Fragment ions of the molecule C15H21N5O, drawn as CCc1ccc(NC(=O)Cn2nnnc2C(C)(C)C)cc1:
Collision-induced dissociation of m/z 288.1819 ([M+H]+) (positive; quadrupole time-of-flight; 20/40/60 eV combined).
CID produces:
high (over 30%) at m/z 106.065 [C7H8N+],134.060 [C8H8NO+],134.097 [C9H12N+],288.182 [C15H22N5O+].
mid (5 to 30%) at m/z 77.039 [C6H5+],79.054 [C6H7+],91.054 [C7H7+],104.050 [C7H6N+],105.057 [C7H7N+],118.066 [C8H8N+],119.073 [C8H9N+],127.098 [C5H11N4+],133.053 [C6H5N4+],162.092 [C10H12NO+],189.103,245.165.
Ion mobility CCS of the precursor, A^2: 178.0
